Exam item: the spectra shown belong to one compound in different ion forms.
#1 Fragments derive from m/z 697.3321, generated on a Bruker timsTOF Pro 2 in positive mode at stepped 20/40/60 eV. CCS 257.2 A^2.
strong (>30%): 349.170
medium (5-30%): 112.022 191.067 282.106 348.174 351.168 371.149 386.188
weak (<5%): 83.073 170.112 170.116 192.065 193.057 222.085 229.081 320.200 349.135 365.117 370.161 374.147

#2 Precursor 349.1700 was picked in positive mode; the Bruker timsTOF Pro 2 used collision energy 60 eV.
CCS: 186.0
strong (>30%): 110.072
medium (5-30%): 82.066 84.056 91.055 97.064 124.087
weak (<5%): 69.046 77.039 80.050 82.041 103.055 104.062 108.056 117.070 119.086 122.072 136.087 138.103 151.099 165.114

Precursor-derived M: 348.1624 from 697.3321 as [2M+H]+, 348.1627 from 349.1700 as [M+H]+.
FORMULA	C17H24N4O2S
FRAGMENTS	from the [2M+H]+ precursor, 349.170 C17H25N4O2S+, 112.022 C5H6NS+
SMILES	CC(C)c1cccc(S(=O)(=O)N2CCC(c3nncn3C)CC2)c1
